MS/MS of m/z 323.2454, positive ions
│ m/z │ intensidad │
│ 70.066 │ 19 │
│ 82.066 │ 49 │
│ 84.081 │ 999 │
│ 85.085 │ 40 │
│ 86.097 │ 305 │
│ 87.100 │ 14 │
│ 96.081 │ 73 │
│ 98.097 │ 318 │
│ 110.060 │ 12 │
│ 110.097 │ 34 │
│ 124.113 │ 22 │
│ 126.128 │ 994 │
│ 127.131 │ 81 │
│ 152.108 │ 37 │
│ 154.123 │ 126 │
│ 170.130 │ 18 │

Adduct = [M+H]+
Neutral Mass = 322.2369
Candidate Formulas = C14H31FN4O3 (+0.3 ppm), C17H30N4O2 (+3.9 ppm), C12H31ClN8 (+6.5 ppm), C14H34N4O2S (-6.6 ppm), C22H30N2 (-8.6 ppm); 11 CHNOPSFCl formulas within 10 ppm
Formula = C17H30N4O2
Smiles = CCCN1CCCC(C(=O)N2CCCC(N3CCNC3=O)C2)C1
Instrument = Bruker timsTOF Pro 2
Collision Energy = 60 eV
Ccs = 177.1
